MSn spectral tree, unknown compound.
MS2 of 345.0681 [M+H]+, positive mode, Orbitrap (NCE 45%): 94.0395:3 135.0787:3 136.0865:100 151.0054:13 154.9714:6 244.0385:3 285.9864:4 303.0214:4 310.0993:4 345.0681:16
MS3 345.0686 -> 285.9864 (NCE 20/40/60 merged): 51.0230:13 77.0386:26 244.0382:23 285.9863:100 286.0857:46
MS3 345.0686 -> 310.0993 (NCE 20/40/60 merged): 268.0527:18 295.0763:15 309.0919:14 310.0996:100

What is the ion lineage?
C15H14ClN6S+ -(Cl)-> C15H14N6S+
MolecularFormula: C15H13ClN6S. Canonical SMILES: CC(C)c1cc(-c2nnc3sc(-c4ccccc4Cl)nn23)n[nH]1.
